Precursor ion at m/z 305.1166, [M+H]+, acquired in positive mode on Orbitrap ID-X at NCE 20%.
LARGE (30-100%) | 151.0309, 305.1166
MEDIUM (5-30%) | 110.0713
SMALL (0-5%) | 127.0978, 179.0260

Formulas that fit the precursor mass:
C15H17ClN4O (+0.8 ppm), C14H17N4O2P (+1.4 ppm), C15H16F4O2 (+2.2 ppm), C13H22ClN2O2P (-4.7 ppm); 24 CHNOPSFCl formulas within 5 ppm
Deduce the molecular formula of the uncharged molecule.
C15H17ClN4O
Note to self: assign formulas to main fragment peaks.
179.0260 C10H8ClO+; 151.0309 C9H8Cl+; 110.0713 C5H8N3+
Write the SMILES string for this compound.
Cc1nnc(CNC(=O)C2(c3ccc(Cl)cc3)CC2)n1C
Known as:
1-(4-chlorophenyl)-N-[(4,5-dimethyl-4H-1,2,4-triazol-3-yl)methyl]cyclopropane-1-carboxamide
